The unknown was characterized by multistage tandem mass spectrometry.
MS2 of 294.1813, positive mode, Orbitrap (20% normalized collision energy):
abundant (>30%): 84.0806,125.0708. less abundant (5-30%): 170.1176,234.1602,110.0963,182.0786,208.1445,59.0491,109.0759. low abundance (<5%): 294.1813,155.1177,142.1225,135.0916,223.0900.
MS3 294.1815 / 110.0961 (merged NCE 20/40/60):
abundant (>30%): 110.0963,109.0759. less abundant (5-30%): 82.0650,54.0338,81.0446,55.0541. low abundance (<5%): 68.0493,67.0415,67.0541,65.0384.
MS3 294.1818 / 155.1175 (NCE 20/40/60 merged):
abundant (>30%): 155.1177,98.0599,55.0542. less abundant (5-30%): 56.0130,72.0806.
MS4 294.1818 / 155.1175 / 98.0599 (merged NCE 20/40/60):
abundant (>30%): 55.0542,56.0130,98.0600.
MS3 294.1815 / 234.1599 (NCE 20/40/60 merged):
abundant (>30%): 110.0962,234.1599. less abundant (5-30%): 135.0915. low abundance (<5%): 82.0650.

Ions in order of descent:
C15H24N3O3+, minus C8H12N2O3 gives C7H12N+
C15H24N3O3+, minus C2H4O2 gives C13H20N3O+
1. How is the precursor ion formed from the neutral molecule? [M+H]+
2. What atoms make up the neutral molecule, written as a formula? C15H23N3O3
3. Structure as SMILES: COC(C)C(=O)N1CCCCC1c1nnc(C2CCC2)o1
